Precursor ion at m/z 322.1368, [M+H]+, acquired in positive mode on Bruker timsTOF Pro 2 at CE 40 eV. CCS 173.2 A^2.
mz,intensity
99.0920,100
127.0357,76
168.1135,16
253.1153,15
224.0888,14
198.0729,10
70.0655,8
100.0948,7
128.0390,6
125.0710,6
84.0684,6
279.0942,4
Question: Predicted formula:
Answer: C16H17F2N3O2
Question: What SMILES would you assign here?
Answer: O=C(Cc1cccc(F)c1F)N1CCN(Cc2ccon2)CC1
